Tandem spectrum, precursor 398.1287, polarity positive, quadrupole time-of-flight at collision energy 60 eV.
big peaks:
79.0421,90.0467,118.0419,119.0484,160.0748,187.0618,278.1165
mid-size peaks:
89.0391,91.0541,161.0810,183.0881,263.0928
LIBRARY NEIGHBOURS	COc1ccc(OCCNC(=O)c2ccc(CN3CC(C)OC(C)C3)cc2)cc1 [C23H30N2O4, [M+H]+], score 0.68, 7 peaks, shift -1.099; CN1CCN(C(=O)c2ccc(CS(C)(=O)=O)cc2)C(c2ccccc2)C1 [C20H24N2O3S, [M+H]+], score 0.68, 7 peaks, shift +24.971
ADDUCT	[M+H]+
FORMULA	C19H19N5O3S
SMILES	Cc1ccc(S(=O)(=O)NC2CC2)cc1C(=O)Nc1ccn(-c2ccncc2)n1
